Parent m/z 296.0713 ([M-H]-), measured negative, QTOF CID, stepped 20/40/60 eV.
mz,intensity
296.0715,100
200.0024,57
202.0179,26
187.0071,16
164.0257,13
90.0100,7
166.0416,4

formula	C15H12ClN5
precursor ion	C15H11ClN5-
smiles	N(Cc1cnn(C)c1)c1c(C#N)cnc2ccc(Cl)cc12
